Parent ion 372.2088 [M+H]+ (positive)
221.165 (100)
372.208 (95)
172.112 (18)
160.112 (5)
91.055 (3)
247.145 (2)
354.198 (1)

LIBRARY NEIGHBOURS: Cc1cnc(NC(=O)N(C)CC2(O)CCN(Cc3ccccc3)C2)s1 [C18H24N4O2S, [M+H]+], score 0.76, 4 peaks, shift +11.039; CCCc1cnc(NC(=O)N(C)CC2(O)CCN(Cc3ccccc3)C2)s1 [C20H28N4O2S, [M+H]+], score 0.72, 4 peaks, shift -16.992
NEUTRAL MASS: 371.2009
CANDIDATE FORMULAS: C22H30NO2P (+0.3 ppm), C21H26FN3O2 (+1.7 ppm), C14H34N3O4PS (+2.0 ppm), C17H35Cl2NO3 (+5.7 ppm), C19H25F4N3 (+8.3 ppm); 51 CHNOPSFCl formulas within 10 ppm
FORMULA: C21H26FN3O2
RDBE: 10
SMILES: c1(F)cccc(CNC(=O)N(C)CC2(O)CCN(Cc3ccccc3)C2)c1
NAME: 3-[(1-benzyl-3-hydroxypyrrolidin-3-yl)methyl]-1-[(3-fluorophenyl)methyl]-3-methylurea
INSTRUMENT: Bruker timsTOF Pro 2
COLLISION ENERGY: 20 eV
CCS: 184.8
